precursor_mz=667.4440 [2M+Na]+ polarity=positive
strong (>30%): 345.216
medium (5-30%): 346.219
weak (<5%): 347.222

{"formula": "C18H30N2O3", "precursor_ion": "C36H60N4NaO6+", "fragments": "345.216 C18H30N2NaO3+", "instrument": "Bruker timsTOF Pro 2", "collision_energy": "40 eV", "ccs": "265.6"}
